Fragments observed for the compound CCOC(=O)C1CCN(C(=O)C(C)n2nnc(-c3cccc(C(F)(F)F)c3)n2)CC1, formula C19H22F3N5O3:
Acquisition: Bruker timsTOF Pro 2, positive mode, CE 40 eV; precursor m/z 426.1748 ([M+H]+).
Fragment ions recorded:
high (> 30 %): 128.071; 156.103; 84.081; 172.038; 227.140; 110.061
mid (5–30 %): 112.113; 82.066
